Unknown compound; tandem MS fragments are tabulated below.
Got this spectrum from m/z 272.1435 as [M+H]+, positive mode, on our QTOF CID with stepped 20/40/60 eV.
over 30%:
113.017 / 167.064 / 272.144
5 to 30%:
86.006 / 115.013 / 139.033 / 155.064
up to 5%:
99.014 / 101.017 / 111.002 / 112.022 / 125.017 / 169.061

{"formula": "C12H21N3O2S", "groups": "alcohol, methoxy, secondary amine, aniline nitrogen, piperidine, thiazole", "smiles": "COCC(O)CNC1CCN(c2nccs2)CC1"}
